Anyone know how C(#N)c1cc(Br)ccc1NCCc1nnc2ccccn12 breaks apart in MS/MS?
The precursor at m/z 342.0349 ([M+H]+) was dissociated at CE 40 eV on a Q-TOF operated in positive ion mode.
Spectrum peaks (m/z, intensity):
strong (>30%): 93.045 94.053 134.072 146.072 208.971
medium (5-30%): 67.042 107.061 130.053 133.064 181.961
weak (<5%): 66.034 342.034
CCS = 168.0
